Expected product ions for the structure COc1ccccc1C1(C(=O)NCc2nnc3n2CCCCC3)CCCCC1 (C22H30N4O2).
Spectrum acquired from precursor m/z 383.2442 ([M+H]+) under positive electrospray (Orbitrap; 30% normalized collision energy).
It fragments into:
tall [over 30%]: 121.065; 167.129; 181.145; 189.127 | medium [5 to 30%]: 150.103; 151.075; 383.244 | short [up to 5%]: 152.118
